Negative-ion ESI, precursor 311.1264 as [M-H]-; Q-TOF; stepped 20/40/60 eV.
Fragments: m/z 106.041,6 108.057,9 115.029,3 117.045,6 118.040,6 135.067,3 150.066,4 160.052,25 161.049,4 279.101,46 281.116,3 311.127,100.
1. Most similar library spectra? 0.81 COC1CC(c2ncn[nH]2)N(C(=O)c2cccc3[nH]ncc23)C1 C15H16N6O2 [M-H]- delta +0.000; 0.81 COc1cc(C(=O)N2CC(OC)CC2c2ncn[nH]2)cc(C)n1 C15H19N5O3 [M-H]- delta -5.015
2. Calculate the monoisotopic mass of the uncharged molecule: 312.1335
3. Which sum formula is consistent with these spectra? C15H16N6O2
4. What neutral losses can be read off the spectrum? CH4O (methanol) to 279.101
5. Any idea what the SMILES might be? COC1CC(c2ncn[nH]2)N(C(=O)c2cc3cccn3cn2)C1
